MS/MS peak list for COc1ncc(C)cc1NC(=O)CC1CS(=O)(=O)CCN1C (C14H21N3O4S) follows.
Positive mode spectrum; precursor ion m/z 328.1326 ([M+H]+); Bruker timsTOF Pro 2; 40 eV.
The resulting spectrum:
strong (>30%): 148.043 [C5H10NO2S+]
medium (5-30%): 181.098 [C9H13N2O2+] 139.087 [C7H11N2O+] 124.064 [C6H8N2O+] 121.077 [C7H9N2+] 83.073 [C5H9N+] 82.066 [C5H8N+]
weak (<5%): 163.087 [C9H11N2O+] 149.071 [C8H9N2O+] 120.012 [C3H6NO2S+] 84.081 [C5H10N+]
